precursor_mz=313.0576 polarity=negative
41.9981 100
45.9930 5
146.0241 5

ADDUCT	[M-H]-
NEUTRAL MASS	314.0651
CANDIDATE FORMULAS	C14H10N4O5 (-0.8 ppm), C13H16FN2O2PS (-1.7 ppm), C9H10F4N4O4 (+3.4 ppm); 35 CHNOPSFCl formulas within 5 ppm
FORMULA	C14H10N4O5
PRECURSOR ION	C14H9N4O5-
FRAGMENTS	45.9930 NO2-; 41.9981 CNO-
CLASS	Organoheterocyclic compounds > Azolidines > Imidazolidines
SMILES	O=C1CN(N=Cc2ccc(-c3ccc([N+](=O)[O-])cc3)o2)C(=O)N1
NAME	dantrolene
INSTRUMENT	Orbitrap ID-X
COLLISION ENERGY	60% (normalized)
